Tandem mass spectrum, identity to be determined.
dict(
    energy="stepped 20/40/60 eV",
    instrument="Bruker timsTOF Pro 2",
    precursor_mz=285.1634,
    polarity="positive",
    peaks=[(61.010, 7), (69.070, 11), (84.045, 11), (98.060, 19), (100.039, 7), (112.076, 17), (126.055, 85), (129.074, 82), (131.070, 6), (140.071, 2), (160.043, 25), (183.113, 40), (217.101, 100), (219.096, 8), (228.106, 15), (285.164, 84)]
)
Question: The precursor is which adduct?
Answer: [M+H]+
Question: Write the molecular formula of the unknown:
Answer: C14H24N2O2S
Question: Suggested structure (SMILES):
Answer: CCN1CC(C(=O)NCCSC2CCCC2)CC1=O
